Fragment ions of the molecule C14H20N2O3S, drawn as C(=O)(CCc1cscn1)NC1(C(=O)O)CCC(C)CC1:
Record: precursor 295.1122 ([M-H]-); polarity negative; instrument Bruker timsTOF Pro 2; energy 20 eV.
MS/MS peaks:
112.0225 : 7.0 [C5H6NS-]
156.1030 : 82.4 [C8H14NO2-]
224.1106 : 4.2
251.1220 : 18.8 [C13H19N2OS-]
295.1126 : 100.0 [C14H19N2O3S-]
Ion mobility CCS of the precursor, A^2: 172.0
